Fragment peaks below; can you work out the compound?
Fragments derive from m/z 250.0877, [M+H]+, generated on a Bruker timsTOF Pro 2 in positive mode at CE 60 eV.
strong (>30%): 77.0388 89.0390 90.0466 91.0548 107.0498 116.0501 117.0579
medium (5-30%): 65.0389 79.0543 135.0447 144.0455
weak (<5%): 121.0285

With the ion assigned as [M+H]+, the free molecule has mass 250.0877 - 1.0073 = 249.0804.
19 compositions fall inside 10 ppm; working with C13H12FNO3 (+1.2 ppm; RDBE 8).
Can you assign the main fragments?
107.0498 C4H8FO2+, loss of C9H5NO
91.0548 C7H7+, loss of C6H6FNO3
90.0466 C7H6+, loss of C6H7FNO3
89.0390 C7H5+, loss of C6H8FNO3
77.0388 C6H5+, loss of C7H8FNO3; phenyl
Product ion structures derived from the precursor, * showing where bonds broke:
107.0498 *C(=O)OCCCF
77.0388 *c1ccc(*)cc1
Identified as O=C(OCCCF)c1ccc(-c2cnco2)cc1 (molecular formula C13H12FNO3).
